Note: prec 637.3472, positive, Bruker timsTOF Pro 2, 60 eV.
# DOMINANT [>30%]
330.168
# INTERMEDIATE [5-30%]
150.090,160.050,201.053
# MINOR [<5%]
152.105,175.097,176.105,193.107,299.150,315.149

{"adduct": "[2M+Na]+", "formula": "C17H25NO4", "fragments": "330.168 C17H25NNaO4+; 201.053 C10H10NaO3+; 160.050 C8H9NaO2+; 150.090 C7H13NNaO+", "smiles": "COc1cc(C)ccc1OCC(=O)N1CCCC(C)(O)CC1"}
